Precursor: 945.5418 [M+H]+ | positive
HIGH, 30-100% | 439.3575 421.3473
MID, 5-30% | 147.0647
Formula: C48H80O18
Precursor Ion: C48H81O18+
Smiles: CC1OC(OC2C(COC3OC(CO)C(O)C(O)C3O)OC(OC3CCC4(C)C(CCC5(C)C4CC=C4C6CC(C)(C)CCC6(CO)C(O)CC45C)C3(C)CO)C(O)C2O)C(O)C(O)C1O
Name: Nepasaikosaponin k
Instrument: Orbitrap ID-X
Collision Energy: NCE 20
